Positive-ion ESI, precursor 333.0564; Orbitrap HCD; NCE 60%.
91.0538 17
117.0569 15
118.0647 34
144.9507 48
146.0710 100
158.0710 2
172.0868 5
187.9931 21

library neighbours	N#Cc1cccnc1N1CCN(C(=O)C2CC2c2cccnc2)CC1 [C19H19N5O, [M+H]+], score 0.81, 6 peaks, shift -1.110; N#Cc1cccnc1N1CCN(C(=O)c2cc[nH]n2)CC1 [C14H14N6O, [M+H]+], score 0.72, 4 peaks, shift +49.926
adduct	[M+H]+
candidate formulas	C15H13ClN4OS (-2.2 ppm), C8H10ClFN10S (+2.4 ppm), C10H10F2N6O3S (-3.6 ppm); 50 CHNOPSFCl formulas within 5 ppm
formula	C15H13ClN4OS
fragments	187.9931 C7H7ClNOS+, 172.0868 C10H10N3+, 146.0710 C8H8N3+, 144.9507 C5H2ClOS+
smiles	O=C(NCCn1ccc(-c2ccncc2)n1)c1ccc(Cl)s1
